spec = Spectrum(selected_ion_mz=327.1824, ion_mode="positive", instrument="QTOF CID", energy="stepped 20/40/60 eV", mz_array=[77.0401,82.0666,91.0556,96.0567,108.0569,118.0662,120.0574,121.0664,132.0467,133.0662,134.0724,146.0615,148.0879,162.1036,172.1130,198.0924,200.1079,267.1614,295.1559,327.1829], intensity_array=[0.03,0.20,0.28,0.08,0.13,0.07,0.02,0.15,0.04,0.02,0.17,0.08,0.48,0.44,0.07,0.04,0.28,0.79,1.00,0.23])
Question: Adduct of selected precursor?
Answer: [M+H]+
Question: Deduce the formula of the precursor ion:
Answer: C18H23N4O2+
Question: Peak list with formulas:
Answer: 295.1559 C17H19N4O+, 267.1614 C16H19N4+, 148.0879 C8H10N3+
Question: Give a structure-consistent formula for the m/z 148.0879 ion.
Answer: C8H10N3+
Question: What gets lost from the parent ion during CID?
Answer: CH4O (methanol) to 295.1559
Question: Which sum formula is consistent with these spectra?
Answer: C18H22N4O2
Question: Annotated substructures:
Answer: amide, methoxy, aniline nitrogen, benzene ring, piperidine
Question: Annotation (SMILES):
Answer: COC(C(=O)N1CCC(Nc2cccnn2)CC1)c1ccccc1
Question: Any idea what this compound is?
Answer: 2-methoxy-2-phenyl-1-{4-[(pyridazin-3-yl)amino]piperidin-1-yl}ethan-1-one
